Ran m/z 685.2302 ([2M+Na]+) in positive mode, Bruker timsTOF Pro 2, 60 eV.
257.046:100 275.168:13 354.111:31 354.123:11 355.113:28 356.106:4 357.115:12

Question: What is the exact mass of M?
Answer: 331.1200
Question: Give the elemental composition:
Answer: C16H18ClN5O
Question: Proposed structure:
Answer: Cn1cnnc1CC1(O)CCCN(c2cc(Cl)ccc2C#N)C1
